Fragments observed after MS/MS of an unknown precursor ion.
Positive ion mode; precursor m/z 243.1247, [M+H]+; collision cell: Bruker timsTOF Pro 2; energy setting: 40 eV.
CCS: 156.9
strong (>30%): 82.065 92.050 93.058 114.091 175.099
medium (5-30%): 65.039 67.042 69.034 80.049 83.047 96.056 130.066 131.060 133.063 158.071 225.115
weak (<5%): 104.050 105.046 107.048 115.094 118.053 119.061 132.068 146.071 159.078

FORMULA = C13H14N4O
GROUPS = amide, pyridine, pyrazole
SMILES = O=C(Nc1ccn(Cc2ccncc2)n1)C1CC1
NAME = N-{1-[(pyridin-4-yl)methyl]-1H-pyrazol-3-yl}cyclopropanecarboxamide
